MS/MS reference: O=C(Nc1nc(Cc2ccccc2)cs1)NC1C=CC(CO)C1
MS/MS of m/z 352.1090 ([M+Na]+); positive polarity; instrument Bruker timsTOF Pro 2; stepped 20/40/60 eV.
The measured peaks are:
strong (>30%): 136.0737 [C6H11NNaO+] 213.0463 [C10H10N2NaS+] 239.0275 352.1128 [C17H19N3NaO2S+]
medium (5-30%): 162.0553
weak (<5%): 164.0859
